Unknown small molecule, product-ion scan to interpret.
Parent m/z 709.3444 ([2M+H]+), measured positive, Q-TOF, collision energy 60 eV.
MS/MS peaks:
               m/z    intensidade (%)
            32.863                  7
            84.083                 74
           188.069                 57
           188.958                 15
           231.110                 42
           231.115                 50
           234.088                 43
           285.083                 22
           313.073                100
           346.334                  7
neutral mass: 354.1692
formula: C19H22N4O3
rdbe: 11
groups: amide; benzene ring; piperidine
name: 2-[2-(5-cyclobutyl-1,3,4-oxadiazol-2-yl)piperidin-1-yl]-2-oxo-N-phenylacetamide
smiles: O=C(Nc1ccccc1)C(=O)N1CCCCC1c1nnc(C2CCC2)o1
